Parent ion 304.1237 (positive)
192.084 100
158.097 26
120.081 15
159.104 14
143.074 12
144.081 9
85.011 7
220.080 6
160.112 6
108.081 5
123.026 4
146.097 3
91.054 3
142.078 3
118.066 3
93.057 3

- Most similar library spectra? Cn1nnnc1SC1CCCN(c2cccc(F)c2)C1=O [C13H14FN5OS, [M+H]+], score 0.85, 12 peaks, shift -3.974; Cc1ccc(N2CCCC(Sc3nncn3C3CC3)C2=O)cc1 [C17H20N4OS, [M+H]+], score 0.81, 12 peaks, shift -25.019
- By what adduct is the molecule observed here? [M+H]+
- Possible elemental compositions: C14H17N5OS (+3.4 ppm), C10H17N5O6 (-4.8 ppm), C16H18ClN3O (+8.5 ppm); 34 CHNOPSFCl formulas within 10 ppm
- Anyone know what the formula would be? C14H17N5OS
- Give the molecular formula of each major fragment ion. 220.080 C12H14NOS+; 192.084 C11H14NS+; 159.104 C11H13N+; 158.097 C11H12N+; 144.081 C10H10N+; 143.074 C10H9N+; 120.081 C8H10N+; 85.011 C4H5S+
- Tentative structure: Cc1ccc(N2CCCC(Sc3nnnn3C)C2=O)cc1
- Instrument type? Bruker timsTOF Pro 2
- CE: 40 eV
- CCS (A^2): 169.9
